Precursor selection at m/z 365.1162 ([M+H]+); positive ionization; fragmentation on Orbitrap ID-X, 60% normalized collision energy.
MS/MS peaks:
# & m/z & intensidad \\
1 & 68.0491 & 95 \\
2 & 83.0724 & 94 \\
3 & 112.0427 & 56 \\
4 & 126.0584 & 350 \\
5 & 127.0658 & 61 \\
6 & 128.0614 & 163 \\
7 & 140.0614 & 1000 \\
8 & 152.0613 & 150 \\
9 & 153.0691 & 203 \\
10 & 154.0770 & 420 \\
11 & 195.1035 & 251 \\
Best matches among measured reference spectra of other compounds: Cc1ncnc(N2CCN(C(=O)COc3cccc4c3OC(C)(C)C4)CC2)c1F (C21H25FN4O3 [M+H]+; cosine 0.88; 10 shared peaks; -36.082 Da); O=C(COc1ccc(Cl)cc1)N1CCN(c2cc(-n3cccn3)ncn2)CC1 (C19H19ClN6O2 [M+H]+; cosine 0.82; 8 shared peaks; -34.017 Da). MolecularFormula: C17H18ClFN4O2. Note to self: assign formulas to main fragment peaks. 195.1035 C9H12FN4+; 154.0770 C7H9FN3+; 152.0613 C7H7FN3+; 140.0614 C6H7FN3+; 128.0614 C5H7FN3+. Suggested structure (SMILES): Cc1ncnc(N2CCN(C(=O)COc3cccc(Cl)c3)CC2)c1F.
